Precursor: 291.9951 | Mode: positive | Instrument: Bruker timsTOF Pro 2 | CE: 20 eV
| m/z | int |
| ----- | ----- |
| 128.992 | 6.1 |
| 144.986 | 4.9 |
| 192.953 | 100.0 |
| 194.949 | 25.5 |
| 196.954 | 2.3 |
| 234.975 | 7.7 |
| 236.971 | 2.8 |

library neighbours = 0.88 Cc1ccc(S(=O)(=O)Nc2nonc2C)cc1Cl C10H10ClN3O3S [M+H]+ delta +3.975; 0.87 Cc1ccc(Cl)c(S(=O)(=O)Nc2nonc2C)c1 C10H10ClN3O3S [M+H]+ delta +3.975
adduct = [M+H]+
formula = C9H7ClFN3O3S
precursor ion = C9H8ClFN3O3S+
fragments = 192.953 C6H3ClFO2S+
smiles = Cc1nonc1NS(=O)(=O)c1ccc(F)cc1Cl
name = 2-chloro-4-fluoro-N-(4-methyl-1,2,5-oxadiazol-3-yl)benzene-1-sulfonamide
